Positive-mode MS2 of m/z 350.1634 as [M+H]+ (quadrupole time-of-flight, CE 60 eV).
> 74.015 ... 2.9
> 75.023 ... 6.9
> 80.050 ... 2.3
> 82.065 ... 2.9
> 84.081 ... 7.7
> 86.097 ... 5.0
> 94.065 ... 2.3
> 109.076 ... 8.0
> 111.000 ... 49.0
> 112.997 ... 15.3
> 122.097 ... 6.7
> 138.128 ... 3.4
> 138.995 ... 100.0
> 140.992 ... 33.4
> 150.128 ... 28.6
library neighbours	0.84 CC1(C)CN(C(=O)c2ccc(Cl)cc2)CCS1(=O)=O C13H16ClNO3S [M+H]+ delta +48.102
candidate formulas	C9H26ClFN7O2P (+0.9 ppm), C18H24ClN3O2 (+1.2 ppm), C19H19N5O2 (+6.4 ppm); 53 CHNOPSFCl formulas within 10 ppm
formula	C18H24ClN3O2
precursor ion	C18H25ClN3O2+
fragments	150.128 C10H16N+; 138.995 C7H4ClO+; 122.097 C8H12N+; 111.000 C6H4Cl+; 109.076 C6H9N2+; 86.097 C5H12N+; 84.081 C5H10N+; 75.023 C6H3+
smiles	C1(C(N)=O)(N2CCCCC2)CCN(C(=O)c2ccccc2Cl)CC1
